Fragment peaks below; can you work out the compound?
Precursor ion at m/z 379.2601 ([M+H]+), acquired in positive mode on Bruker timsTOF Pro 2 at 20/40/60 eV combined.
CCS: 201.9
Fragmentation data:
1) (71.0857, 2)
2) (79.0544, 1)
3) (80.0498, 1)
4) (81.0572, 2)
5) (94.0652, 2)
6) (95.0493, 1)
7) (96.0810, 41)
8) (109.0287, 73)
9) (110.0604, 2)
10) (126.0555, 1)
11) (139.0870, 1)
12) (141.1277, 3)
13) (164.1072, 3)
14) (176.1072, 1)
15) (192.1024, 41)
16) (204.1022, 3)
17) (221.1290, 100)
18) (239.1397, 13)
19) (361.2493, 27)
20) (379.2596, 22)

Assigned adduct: [M+H]+. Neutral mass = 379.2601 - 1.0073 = 378.2528 Da.
Got 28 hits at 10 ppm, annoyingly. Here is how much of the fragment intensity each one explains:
C21H34N2O4 +2.6 ppm, 100%
C18H36ClFN4O -8.8 ppm, 59%
C17H30N8O2 +9.7 ppm, 87%
Consensus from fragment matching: C21H34N2O4 (+2.6 ppm error, RDBE 6).
Working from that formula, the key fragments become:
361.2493 C21H33N2O3+, loss of water (H2O)
221.1290 C12H17N2O2+, loss of C9H18O2
192.1024 C11H14NO2+, loss of C10H21NO2
109.0287 C6H5O2+, loss of C15H30N2O2
96.0810 C6H10N+, loss of C15H25NO4
Possible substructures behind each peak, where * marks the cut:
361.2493 *C1(CNC(=O)c2occc2C)CCN(C(=O)CC(CC)C(C)(C)C)CC1
221.1290 *N1CCC(*)(CNC(=O)c2occc2C)CC1
109.0287 *C(=O)c1occc1C
We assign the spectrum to N-{[1-(3-ethyl-4,4-dimethylpentanoyl)-4-hydroxypiperidin-4-yl]methyl}-3-methylfuran-2-carboxamide, formula C21H34N2O4, SMILES C(C)(C)(C)C(CC)CC(=O)N1CCC(O)(CNC(=O)c2occc2C)CC1.
